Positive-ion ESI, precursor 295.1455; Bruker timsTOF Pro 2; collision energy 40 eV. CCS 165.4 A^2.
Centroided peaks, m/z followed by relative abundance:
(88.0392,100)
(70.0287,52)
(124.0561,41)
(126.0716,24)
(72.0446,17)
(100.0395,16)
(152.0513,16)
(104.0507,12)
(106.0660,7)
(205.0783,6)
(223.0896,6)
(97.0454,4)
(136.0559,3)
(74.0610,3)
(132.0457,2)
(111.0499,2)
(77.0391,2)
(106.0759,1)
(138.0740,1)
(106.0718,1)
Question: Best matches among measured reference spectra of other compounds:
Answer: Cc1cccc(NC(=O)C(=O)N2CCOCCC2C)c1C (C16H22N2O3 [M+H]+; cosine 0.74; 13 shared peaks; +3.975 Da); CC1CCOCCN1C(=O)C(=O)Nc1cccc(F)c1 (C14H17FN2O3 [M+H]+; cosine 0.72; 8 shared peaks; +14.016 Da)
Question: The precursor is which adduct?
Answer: [M+H]+
Question: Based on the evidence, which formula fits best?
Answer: C15H19FN2O3
Question: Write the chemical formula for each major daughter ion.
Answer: 205.0783 C11H10FN2O+, 152.0513 C8H7FNO+, 126.0716 C7H9FN+, 124.0561 C7H7FN+, 100.0395 C4H6NO2+, 88.0392 C3H6NO2+, 72.0446 C3H6NO+, 70.0287 C3H4NO+
Question: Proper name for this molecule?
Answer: N-(2-fluoro-3-methylphenyl)-2-(5-methyl-1,4-oxazepan-4-yl)-2-oxoacetamide
Question: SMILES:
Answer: Cc1cccc(NC(=O)C(=O)N2CCOCCC2C)c1F
